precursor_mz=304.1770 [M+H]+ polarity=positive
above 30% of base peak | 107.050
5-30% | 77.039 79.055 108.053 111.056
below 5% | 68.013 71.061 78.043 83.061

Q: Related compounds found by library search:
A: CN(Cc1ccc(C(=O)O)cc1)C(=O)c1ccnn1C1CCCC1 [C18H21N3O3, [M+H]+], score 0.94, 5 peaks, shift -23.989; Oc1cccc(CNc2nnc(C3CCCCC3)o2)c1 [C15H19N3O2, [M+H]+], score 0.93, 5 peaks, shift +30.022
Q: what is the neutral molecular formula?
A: C15H21N5O2
Q: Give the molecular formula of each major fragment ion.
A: 107.050 C7H7O+, 79.055 C6H7+, 77.039 C6H5+
Q: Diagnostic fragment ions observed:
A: 107.050 = hydroxybenzyl, 77.039 = phenyl
Q: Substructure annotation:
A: amide, phenol, primary amine, benzene ring
Q: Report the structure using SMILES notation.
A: C(C)(CCc1ccc(O)cc1)NC(=O)c1cn(CCN)nn1
Q: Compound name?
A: 1-(2-aminoethyl)-N-[4-(4-hydroxyphenyl)butan-2-yl]-1H-1,2,3-triazole-4-carboxamide
Q: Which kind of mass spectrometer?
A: Bruker timsTOF Pro 2
Q: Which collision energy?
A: 60 eV
Q: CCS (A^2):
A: 166.5
